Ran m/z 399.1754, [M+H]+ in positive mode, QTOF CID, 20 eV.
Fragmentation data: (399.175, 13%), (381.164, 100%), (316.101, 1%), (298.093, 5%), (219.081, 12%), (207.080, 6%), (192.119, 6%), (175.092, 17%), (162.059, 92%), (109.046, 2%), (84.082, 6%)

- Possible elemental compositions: C19H27FN2O4S (+1.4 ppm), C30H22O (+2.7 ppm), C20H20F2N6O (+3.7 ppm), C17H30ClF2N2O2P (-5.1 ppm), C12H24F2N8O3S (+5.3 ppm); 117 CHNOPSFCl formulas within 10 ppm
- What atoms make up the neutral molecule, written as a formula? C19H27FN2O4S
- Predicted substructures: amide; alcohol; sulfonamide; benzene ring; piperidine; aryl fluoride
- Tentative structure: CS(=O)(=O)N1CCCCC1C(=O)N1CCC(O)(Cc2ccc(F)cc2)CC1
